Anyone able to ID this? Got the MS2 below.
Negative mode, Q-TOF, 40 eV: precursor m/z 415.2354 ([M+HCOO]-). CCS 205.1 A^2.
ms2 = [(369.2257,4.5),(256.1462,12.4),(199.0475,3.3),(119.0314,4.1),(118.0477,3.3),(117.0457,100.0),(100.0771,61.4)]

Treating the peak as [M+HCOO]- leaves a neutral of 415.2354 - 44.9982 = 370.2372 Da.
Only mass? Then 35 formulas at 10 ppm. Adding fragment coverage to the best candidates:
C21H30N4O2 +0.9 ppm, 98%
C18H31FN4O3 -2.2 ppm, 100%
C19H29F3N4 +7.5 ppm, 100%
C17H26N10 +8.1 ppm, 100%
C16H28F2N8 -8.9 ppm, 98%
Spectrum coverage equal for C21H30N4O2 and C17H26N10. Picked C21H30N4O2, +0.9 ppm, RDBE 9.
With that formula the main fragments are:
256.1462 C15H18N3O-, loss of C7H13NO3
117.0457 C7H5N2-, loss of C15H26N2O4
100.0771 C5H10NO-, loss of C17H21N3O3
Bond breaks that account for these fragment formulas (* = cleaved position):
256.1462 *CC(=O)N1CCCC(Cn2cnc3ccccc32)C1
117.0457 *n1cnc2ccccc21
100.0771 *NC(=O)CC(C)C
Pretty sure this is N-(3-{3-[(1H-1,3-benzodiazol-1-yl)methyl]piperidin-1-yl}-3-oxopropyl)-3-methylbutanamide, C21H30N4O2, SMILES CC(C)CC(=O)NCCC(=O)N1CCCC(Cn2cnc3ccccc32)C1.
